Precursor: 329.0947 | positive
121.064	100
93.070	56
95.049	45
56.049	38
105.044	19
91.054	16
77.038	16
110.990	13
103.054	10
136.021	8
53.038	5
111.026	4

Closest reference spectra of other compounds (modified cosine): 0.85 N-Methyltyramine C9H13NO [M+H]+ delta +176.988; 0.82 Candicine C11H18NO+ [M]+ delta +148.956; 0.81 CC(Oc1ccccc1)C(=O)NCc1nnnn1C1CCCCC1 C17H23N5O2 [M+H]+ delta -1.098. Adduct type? [M+H]+. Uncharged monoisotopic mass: 328.0882. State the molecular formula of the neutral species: C17H16N2O3S. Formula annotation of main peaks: 121.064 C8H9O+; 105.044 C6H5N2+; 103.054 C8H7+; 95.049 C6H7O+; 93.070 C7H9+; 91.054 C7H7+; 77.038 C6H5+; 56.049 C3H6N+. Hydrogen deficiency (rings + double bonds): 11. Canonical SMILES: CC(Oc1ccccc1)C(=O)NCc1cc(-c2cccs2)on1. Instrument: Orbitrap ID-X. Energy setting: 60% (normalized).
